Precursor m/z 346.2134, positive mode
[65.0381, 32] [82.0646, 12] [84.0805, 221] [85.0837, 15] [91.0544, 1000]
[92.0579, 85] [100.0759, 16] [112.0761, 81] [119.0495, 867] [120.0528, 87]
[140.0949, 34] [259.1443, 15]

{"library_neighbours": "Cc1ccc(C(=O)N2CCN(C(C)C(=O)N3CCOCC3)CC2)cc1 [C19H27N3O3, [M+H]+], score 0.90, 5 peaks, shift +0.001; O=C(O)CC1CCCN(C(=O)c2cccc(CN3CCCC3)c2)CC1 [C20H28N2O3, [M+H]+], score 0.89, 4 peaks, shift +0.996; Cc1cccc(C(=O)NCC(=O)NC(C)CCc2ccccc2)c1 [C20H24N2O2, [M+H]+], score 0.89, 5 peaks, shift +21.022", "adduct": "[M+H]+", "formula": "C19H27N3O3", "precursor_ion": "C19H28N3O3+", "smiles": "Cc1ccccc1C(=O)NCC(=O)N1CCCC1CN1CCOCC1", "instrument": "Bruker timsTOF Pro 2", "collision_energy": "60 eV", "ccs": "177.8"}
